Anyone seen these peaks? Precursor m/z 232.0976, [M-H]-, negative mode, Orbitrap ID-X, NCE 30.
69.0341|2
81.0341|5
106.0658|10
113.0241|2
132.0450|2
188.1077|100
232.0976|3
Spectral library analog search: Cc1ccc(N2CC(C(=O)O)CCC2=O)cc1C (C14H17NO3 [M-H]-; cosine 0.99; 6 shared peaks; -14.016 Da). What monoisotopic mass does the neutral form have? 233.1052. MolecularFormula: C13H15NO3. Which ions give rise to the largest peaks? 188.1077 C12H14NO-, 106.0658 C7H8N-, 81.0341 C5H5O-. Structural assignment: Cc1ccccc1N1CC(C(=O)O)CCC1=O.
